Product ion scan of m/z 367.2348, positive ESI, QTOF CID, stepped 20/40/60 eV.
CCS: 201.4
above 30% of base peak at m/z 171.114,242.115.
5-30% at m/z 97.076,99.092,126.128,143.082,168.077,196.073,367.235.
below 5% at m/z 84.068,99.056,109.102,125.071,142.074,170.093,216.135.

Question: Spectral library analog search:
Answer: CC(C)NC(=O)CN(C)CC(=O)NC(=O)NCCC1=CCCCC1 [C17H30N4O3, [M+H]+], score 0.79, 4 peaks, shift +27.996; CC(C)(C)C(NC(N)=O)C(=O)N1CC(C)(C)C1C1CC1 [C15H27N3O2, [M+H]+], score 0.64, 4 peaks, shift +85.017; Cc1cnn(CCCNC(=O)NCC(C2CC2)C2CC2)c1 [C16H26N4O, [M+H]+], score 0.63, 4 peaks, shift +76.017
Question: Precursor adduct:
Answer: [M+H]+
Question: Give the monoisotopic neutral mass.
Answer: 366.2267
Question: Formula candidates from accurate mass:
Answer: C18H36ClFN2S (+0.9 ppm), C11H27F5N8 (-1.0 ppm), C18H30N4O4 (+2.2 ppm), C18H38O3S2 (+3.5 ppm), C23H30N2O2 (-8.8 ppm); 32 CHNOPSFCl formulas within 10 ppm
Question: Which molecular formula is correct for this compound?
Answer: C18H30N4O4
Question: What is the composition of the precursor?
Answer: C18H31N4O4+
Question: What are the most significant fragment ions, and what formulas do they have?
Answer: 242.115 C10H16N3O4+, 196.073 C8H10N3O3+, 171.114 C8H15N2O2+, 168.077 C7H10N3O2+, 143.082 C6H11N2O2+, 126.128 C8H16N+, 99.092 C5H11N2+, 97.076 C5H9N2+
Question: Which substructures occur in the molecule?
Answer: amide, imide, tertiary amine, urea, carbamate, piperazine
Question: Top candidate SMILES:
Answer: CCOC(=O)N1CCN(CC(=O)NC(=O)NCCC2=CCCCC2)CC1
